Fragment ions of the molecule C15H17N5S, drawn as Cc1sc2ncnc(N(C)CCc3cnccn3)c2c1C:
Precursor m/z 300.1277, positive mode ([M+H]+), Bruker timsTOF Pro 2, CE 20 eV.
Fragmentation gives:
107.0609 = 44
194.0756 = 100
206.0750 = 52
300.1287 = 84
Ion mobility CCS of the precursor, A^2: 163.5
